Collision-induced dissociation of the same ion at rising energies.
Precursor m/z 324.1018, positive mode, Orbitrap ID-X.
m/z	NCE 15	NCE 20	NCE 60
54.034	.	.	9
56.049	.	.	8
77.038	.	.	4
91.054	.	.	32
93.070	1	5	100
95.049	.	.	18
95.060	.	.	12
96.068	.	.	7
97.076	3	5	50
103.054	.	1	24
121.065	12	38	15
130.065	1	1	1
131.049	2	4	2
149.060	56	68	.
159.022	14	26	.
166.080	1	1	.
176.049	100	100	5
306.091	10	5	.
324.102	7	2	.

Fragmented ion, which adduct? [M+H]+. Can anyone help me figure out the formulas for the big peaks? 159.022 C5H7N2O2S+; 149.060 C9H9O2+; 121.065 C8H9O+; 103.054 C8H7+; 97.076 C5H9N2+; 95.060 C5H7N2+; 93.070 C7H9+; 91.054 C7H7+. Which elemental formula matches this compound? C14H17N3O4S. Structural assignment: c1cccc(CNS(=O)(=O)c2c(C)cnn2C)c1CC(=O)O.
